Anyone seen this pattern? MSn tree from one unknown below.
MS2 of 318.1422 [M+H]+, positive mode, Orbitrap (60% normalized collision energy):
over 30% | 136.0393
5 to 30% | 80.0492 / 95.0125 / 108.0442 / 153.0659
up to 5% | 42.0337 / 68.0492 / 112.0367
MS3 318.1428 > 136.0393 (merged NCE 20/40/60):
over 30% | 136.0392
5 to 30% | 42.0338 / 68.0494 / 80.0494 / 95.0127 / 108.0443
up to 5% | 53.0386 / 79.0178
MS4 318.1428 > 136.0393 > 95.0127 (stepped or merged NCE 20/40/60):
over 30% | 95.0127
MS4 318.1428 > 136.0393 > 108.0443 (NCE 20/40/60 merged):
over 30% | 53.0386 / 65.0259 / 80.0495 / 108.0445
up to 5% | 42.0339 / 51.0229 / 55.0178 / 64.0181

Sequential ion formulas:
C14H19F3N3O2+ -(C7H13F3N2)-> C7H6NO2+ -(C2H3N)-> C5H3O2+
C14H19F3N3O2+ -(C7H13F3N2)-> C7H6NO2+ -(CO)-> C6H6NO+
Formula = C14H18F3N3O2
Smiles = Cn1cc(C(=O)NC2CCN(CC(F)(F)F)CC2)ccc1=O
